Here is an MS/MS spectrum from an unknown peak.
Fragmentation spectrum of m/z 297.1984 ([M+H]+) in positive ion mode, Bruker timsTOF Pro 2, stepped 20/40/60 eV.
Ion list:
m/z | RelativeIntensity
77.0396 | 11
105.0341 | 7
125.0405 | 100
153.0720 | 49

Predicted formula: C16H25FN2O2. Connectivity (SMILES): CCOc1ccc(CNC(CC(C)C)C(=O)NC)cc1F.
